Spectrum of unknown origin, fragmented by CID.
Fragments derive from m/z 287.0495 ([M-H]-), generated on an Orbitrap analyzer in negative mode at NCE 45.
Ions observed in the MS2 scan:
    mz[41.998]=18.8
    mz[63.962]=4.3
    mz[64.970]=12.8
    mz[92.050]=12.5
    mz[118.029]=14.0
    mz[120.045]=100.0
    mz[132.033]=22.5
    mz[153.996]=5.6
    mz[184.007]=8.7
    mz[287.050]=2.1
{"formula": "C14H12N2O3S", "smiles": "O=C1Nc2ccccc2S(=O)(=O)N1Cc1ccccc1", "name": "2-benzyl-2H-1,2,4-benzothiadiazin-3(4H)-one 1,1-dioxide"}
